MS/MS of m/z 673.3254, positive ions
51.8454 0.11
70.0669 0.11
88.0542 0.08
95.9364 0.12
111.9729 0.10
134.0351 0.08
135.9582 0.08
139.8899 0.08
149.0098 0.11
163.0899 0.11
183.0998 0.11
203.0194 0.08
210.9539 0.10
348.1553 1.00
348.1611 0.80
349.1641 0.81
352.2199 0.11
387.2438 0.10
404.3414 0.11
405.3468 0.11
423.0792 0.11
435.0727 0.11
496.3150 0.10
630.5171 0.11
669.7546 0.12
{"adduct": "[2M+Na]+", "formula": "C20H23NO3", "rdbe": "10", "groups": "ester, amide, methoxy, benzene ring", "smiles": "COC(=O)c1ccc(CN(C)C(=O)C(C)(C)c2ccccc2)cc1", "instrument": "Bruker timsTOF Pro 2", "collision_energy": "stepped 20/40/60 eV", "ccs": "242.3"}
